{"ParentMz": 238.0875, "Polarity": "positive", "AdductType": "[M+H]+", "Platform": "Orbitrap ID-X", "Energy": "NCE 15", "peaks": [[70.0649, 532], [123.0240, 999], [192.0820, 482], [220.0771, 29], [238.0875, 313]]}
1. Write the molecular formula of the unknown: C12H12FNO3
2. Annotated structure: O=C(c1ccc(F)cc1)N1CCCC1C(=O)O
3. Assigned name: 1-(4-fluorobenzoyl)pyrrolidine-2-carboxylic acid
